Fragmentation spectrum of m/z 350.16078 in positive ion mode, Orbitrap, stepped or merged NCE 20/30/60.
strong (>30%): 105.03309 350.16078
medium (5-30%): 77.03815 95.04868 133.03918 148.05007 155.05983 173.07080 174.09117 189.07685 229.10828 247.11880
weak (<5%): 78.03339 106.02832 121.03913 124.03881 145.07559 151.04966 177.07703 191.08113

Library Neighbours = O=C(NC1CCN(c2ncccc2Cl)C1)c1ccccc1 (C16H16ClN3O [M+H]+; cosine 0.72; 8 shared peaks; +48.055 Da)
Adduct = [M+H]+
Formula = C19H19N5O2
Fragments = 229.10828 C12H13N4O+; 189.07685 C9H9N4O+; 105.03309 C7H5O+
Diagnostic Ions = 105.03309 = benzoyl, 77.03815 = phenyl
Groups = amide; benzene ring; pyridine; pyrrolidine
Smiles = Cc1noc(-c2cccnc2N2CCC(NC(=O)c3ccccc3)C2)n1
